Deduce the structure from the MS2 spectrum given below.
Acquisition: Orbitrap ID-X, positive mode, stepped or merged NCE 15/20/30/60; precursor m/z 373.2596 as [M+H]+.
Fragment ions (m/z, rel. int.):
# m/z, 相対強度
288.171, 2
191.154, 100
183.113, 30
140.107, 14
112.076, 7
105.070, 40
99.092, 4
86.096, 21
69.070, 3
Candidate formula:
C21H32N4O2
Structure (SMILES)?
O=C(CCNC(=O)N1CCN(CCc2ccccc2)CC1)N1CCCCC1
